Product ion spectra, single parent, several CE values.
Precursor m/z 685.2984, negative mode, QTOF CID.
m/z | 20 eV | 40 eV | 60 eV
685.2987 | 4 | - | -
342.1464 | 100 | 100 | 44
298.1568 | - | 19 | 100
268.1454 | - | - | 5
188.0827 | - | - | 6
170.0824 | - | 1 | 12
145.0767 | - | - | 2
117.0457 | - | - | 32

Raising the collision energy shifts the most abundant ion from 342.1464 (C18H20N3O4-) to 298.1568 (C17H20N3O2-).
{"adduct": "[2M-H]-", "fragments": "342.1464 C18H20N3O4-, 298.1568 C17H20N3O2-, 170.0824 C8H12NO3-, 117.0457 C7H5N2-", "formula": "C18H21N3O4", "smiles": "CC(C(=O)N1CC2COCCC2(C(=O)O)C1)n1cnc2ccccc21"}
